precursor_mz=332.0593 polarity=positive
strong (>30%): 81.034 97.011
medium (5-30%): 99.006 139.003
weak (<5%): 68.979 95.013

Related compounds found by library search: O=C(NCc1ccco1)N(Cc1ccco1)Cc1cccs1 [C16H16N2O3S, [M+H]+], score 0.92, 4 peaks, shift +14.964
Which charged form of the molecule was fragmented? [M+H]+
Molecular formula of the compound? C16H13NO5S
Fragment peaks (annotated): 139.003 C6H3O4+, 97.011 C5H5S+, 81.034 C5H5O+
Assigned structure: O=C(O)c1ccc(C(=O)N(Cc2ccco2)Cc2cccs2)o1
Common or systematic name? 5-{[(furan-2-yl)methyl][(thiophen-2-yl)methyl]carbamoyl}furan-2-carboxylic acid
Which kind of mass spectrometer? Bruker timsTOF Pro 2
CE: 60 eV
CCS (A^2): 171.0
